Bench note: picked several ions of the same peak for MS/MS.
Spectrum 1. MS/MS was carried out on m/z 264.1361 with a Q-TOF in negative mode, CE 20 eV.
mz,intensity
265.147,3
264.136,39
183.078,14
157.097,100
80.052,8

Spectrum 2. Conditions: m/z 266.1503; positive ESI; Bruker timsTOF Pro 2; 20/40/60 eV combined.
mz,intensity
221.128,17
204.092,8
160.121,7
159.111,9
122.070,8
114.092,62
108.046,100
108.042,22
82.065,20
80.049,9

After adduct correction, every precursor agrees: 265.1434 from 264.1361 as [M-H]-; 265.1430 from 266.1503 as [M+H]+.
formula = C13H19N3O3
fragments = from the [M+H]+ precursor, 221.128 C12H17N2O2+, 114.092 C6H12NO+, 108.046 C6H6NO+, 82.065 C5H8N+, 80.049 C5H6N+
smiles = COCC1(C(N)=O)CCCN1C(=O)c1cc[nH]c1C
